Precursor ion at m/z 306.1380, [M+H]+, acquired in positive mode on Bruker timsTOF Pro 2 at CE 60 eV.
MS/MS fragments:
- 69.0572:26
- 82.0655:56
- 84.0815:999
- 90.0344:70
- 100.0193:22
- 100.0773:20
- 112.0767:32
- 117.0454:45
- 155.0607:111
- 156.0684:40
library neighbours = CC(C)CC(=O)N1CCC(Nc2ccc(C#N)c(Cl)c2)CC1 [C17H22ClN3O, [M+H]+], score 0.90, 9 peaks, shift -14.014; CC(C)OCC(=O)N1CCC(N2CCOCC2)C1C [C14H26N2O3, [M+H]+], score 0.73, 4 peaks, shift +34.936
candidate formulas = C11H17F2N5O3 (+2.5 ppm), C16H20ClN3O (+4.0 ppm), C14H16FN5O2 (+6.3 ppm); 27 CHNOPSFCl formulas within 10 ppm
formula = C16H20ClN3O
smiles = CCCC(=O)N1CCC(Nc2cccc(Cl)c2C#N)CC1
